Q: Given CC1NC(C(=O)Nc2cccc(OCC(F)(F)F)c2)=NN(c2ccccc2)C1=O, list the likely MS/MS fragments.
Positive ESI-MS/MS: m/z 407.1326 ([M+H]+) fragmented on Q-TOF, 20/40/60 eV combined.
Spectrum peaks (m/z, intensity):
{69.0448 : 73 "C3H5N2+", 77.0386 : 43 "C6H5+", 92.0496 : 262 "C6H6N+", 118.0564 : 55, 119.0618 : 116, 120.0810 : 59 "C8H10N+", 146.0607 : 45, 160.0874 : 304 "C9H10N3+", 216.0768 : 97 "C11H10N3O2+", 218.0431 : 125 "C9H7F3NO2+", 288.0950 : 63 "C12H13F3N3O2+", 407.1326 : 999 "C19H18F3N4O3+"}
Ion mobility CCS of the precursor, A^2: 202.5
